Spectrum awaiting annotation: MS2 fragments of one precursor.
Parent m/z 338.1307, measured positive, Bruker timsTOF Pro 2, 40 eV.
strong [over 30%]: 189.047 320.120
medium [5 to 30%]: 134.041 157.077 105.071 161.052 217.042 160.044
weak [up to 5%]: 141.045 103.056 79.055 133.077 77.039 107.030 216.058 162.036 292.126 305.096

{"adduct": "[M+H]+", "formula": "C19H16FN3O2", "smiles": "CCc1ccc(NC(=O)c2nn(-c3ccc(F)cc3)ccc2=O)cc1"}
